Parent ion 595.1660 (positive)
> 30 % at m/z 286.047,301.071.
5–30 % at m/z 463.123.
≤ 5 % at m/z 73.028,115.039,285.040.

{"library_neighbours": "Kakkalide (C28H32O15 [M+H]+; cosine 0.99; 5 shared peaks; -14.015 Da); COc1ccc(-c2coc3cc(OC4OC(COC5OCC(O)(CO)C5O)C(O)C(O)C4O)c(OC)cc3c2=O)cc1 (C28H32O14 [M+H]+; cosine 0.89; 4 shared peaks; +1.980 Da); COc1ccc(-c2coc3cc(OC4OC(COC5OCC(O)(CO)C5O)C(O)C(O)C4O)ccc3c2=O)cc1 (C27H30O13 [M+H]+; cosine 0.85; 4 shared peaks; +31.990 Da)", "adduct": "[M+H]+", "formula": "C27H30O15", "precursor_ion": "C27H31O15+", "class": "Phenylpropanoids and polyketides > Isoflavonoids", "np_class": "Shikimates and Phenylpropanoids / Isoflavonoids", "smiles": "COc1c(OC2OC(COC3OCC(O)C(O)C3O)C(O)C(O)C2O)cc2occ(-c3ccc(O)cc3)c(=O)c2c1O", "name": "Tectorigenin 7-O-xylosylglucoside", "main_genus": "Pueraria", "instrument": "Orbitrap ID-X", "collision_energy": "stepped or merged NCE 15/20/60"}
